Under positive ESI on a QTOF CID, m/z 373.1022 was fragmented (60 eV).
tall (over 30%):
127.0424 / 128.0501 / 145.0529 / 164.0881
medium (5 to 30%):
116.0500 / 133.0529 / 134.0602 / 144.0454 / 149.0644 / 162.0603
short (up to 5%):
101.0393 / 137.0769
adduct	[M+H]+
formula	C19H17FN2O3S
smiles	Cc1cc(F)cc2c1CN(S(=O)(=O)c1ccc3[nH]c(=O)ccc3c1)CC2
name	6-[(6-fluoro-8-methyl-1,2,3,4-tetrahydroisoquinolin-2-yl)sulfonyl]-1,2-dihydroquinolin-2-one
